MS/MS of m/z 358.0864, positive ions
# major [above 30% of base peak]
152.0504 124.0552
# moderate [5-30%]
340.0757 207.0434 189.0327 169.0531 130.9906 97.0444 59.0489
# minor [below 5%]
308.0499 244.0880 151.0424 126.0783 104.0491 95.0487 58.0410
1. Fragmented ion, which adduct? [M+H]+
2. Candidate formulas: C14H16FN3O5S (-1.0 ppm), C16H17ClFNO5 (+3.3 ppm), C11H17F2N3O6S (-4.2 ppm), C13H15N3O9 (-4.8 ppm); 56 CHNOPSFCl formulas within 5 ppm
3. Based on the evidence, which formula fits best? C14H16FN3O5S
4. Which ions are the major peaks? 340.0757 C14H15FN3O4S+; 152.0504 C8H7FNO+; 124.0552 C7H7FN+
5. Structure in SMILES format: COCCn1cc(S(=O)(=O)Nc2c(F)ccc(C)c2C(=O)O)cn1
6. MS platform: Orbitrap ID-X
7. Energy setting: merged NCE 15/20/60
